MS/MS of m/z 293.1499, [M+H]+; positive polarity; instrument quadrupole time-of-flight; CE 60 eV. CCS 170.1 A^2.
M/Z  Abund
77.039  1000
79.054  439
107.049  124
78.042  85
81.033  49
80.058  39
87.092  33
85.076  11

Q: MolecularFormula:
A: C15H20N2O4
Q: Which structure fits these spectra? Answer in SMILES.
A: CCOC(=O)N1CCN(C(=O)C2CC2c2ccco2)CC1
